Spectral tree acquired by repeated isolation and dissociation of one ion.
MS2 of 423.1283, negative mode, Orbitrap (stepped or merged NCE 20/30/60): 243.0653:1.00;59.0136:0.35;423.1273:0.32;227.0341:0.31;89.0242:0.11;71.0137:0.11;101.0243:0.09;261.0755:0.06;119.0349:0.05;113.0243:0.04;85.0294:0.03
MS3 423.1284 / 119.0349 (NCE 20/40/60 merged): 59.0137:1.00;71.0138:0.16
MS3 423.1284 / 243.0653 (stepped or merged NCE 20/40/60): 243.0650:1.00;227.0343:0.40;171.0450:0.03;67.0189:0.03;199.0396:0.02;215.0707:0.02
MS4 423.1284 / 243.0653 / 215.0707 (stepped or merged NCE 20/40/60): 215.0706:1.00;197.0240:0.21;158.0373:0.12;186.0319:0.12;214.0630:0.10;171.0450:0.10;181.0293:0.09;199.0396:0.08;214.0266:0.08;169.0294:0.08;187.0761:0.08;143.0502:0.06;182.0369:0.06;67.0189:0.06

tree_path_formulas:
C20H23O10-, minus C16H16O6 gives C4H7O4-
C20H23O10-, minus C6H12O6 gives C14H11O4-, minus CO gives C13H11O3-
Q: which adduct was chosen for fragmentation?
[M-H]-
Formula:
C20H24O10
NP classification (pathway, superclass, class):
Shikimates and Phenylpropanoids > Coumarins
Compound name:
Isorutarin
Please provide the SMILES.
CC(C)(OC1OC(CO)C(O)C(O)C1O)C1Cc2cc3ccc(=O)oc3c(O)c2O1
